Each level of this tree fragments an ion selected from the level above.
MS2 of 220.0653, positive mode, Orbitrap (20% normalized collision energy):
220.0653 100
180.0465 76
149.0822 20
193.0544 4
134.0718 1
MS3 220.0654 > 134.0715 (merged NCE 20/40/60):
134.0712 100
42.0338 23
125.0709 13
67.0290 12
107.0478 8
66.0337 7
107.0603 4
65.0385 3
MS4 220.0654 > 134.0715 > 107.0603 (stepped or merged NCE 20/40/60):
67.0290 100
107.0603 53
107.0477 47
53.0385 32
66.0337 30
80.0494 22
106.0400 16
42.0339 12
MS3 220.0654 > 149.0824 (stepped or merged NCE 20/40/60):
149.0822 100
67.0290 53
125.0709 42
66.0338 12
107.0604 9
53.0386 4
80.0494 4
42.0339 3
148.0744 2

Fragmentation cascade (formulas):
C9H10N5S+ -(C2HNS)-> C7H9N4+
ADDUCT	[M+H]+
FORMULA	C9H9N5S
SMILES	Cc1cc(C)nc2nc(SCC#N)nn12
